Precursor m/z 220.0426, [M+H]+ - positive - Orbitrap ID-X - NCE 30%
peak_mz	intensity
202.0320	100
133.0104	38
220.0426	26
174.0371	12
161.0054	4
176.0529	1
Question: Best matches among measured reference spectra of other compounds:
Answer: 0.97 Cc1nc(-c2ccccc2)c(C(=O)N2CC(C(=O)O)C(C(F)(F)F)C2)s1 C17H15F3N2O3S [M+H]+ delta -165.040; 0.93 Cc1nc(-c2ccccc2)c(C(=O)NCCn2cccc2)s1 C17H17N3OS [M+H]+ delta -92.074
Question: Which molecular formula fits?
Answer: C11H9NO2S
Question: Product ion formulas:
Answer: 202.0320 C11H8NOS+; 174.0371 C10H8NS+
Question: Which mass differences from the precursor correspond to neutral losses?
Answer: H2O (water) to 202.0320; CH2O2 (formic acid (or H2O + CO)) to 174.0371
Question: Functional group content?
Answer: carboxylic acid; benzene ring; thiazole
Question: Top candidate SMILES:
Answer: Cc1nc(-c2ccccc2)c(C(=O)O)s1
Question: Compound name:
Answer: 2-methyl-4-phenyl-1,3-thiazole-5-carboxylic Acid
